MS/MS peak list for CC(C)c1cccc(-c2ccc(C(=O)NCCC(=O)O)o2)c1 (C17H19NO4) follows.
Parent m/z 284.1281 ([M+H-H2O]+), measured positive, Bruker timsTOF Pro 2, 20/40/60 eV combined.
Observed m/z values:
**medium [5 to 30%]** 141.0703 [C11H9+] / 142.0777 [C11H10+] / 284.1283 [C17H18NO3+]
**large [over 30%]** 157.1017 [C12H13+] / 213.0915 [C14H13O2+]
